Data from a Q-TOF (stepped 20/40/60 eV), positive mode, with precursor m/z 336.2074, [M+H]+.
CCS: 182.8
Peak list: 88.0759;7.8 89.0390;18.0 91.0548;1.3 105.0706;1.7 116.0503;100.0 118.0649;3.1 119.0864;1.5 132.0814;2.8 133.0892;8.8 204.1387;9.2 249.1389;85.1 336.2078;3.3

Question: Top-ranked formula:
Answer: C21H25N3O
Question: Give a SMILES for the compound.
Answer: Cc1cccc(C(CNCc2cccc(C#N)c2)N2CCOCC2)c1
